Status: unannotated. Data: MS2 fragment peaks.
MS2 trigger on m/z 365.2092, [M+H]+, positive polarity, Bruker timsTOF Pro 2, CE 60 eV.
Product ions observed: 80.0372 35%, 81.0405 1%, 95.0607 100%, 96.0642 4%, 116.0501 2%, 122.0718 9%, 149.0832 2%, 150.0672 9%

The [M+H]+ assignment implies a neutral mass of 365.2092 - 1.0073 = 364.2019 Da.
Formula: C20H24N6O, +2.1 ppm, RDBE 12 (one of 42 candidates at 10 ppm).
Breaking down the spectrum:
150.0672 C7H8N3O+, loss of C13H17N3
122.0718 C6H8N3+, loss of C14H17N3O
95.0607 C5H7N2+, loss of C15H18N4O
80.0372 C4H4N2+, loss of C16H21N4O
Pretty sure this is CN(C)c1cnc(C(=O)N2CCCN(Cc3ccc(C#N)cc3)CC2)cn1 - formula checks out as C20H24N6O.
